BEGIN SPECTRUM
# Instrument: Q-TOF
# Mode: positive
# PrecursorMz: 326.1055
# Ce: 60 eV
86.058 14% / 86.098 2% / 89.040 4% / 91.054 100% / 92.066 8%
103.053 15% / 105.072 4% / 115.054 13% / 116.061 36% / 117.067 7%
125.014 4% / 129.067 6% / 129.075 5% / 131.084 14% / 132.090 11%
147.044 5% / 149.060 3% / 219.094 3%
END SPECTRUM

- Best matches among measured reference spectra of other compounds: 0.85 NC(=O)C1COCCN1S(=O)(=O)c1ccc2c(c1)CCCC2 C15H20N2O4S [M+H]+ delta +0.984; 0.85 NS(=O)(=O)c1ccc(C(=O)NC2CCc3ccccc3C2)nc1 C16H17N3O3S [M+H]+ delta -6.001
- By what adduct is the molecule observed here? [M+H]+
- Deduce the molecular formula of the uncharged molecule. C15H19NO5S
- Key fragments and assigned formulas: 131.084 C10H11+; 129.067 C10H9+; 116.061 C9H8+; 115.054 C9H7+; 103.053 C8H7+; 91.054 C7H7+; 89.040 C7H5+; 86.058 C4H8NO+
- What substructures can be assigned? carboxylic acid, sulfonamide, benzene ring
- Inferred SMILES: O=C(O)C1(NS(=O)(=O)c2ccc3c(c2)CCCC3)CCOC1
